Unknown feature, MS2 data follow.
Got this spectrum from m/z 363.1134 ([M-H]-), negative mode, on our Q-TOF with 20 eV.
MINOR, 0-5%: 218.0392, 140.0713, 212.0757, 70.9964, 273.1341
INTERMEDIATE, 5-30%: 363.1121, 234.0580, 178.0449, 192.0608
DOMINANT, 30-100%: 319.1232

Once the [M-H]- adduct is accounted for, M = 363.1134 + 1.0073 = 364.1207 Da.
Note: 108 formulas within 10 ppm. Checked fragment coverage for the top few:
C14H14F2N8O2 -0.3 ppm, 99%
C16H20N4O4S +0.4 ppm, 100%
C10H21N8O3PS +3.2 ppm, 100%
Candidate C16H20N4O4S preferred (+0.4 ppm, RDBE 9); candidates such as C10H21N8O3PS achieve the same coverage only with more heteroatom kinds.
So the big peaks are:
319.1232 C15H19N4O2S-, loss of carbon dioxide (CO2)
218.0392 C10H8N3OS-, loss of C6H11NO3
178.0449 C8H8N3S-, loss of C8H11NO4
140.0713 C7H10NO2-, loss of C9H9N3O2S
Correct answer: Cc1nc(-c2cnn(C)c2)sc1C(=O)N(CC(=O)O)C1CCOCC1 with formula C16H20N4O4S
